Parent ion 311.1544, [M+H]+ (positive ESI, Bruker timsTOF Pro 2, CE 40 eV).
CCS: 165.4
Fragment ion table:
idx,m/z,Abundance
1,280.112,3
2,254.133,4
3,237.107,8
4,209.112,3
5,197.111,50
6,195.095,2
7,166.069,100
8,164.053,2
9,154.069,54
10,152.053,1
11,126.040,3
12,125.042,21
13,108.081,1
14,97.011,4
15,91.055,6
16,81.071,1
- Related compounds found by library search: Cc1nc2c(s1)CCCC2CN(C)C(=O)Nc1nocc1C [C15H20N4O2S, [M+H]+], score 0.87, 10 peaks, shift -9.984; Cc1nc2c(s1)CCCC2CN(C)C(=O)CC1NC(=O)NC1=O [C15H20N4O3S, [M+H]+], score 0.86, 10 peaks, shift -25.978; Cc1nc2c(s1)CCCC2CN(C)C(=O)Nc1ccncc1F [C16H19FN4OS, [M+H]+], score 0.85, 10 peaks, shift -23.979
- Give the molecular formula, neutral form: C14H22N4O2S
- Molecular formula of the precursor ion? C14H23N4O2S+
- Product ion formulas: 237.107 C12H17N2OS+, 197.111 C10H17N2S+, 166.069 C9H12NS+, 154.069 C8H12NS+, 125.042 C7H9S+
- Any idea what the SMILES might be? c1(C)nc2c(s1)CCCC2CN(C)C(=O)CNC(=O)NC
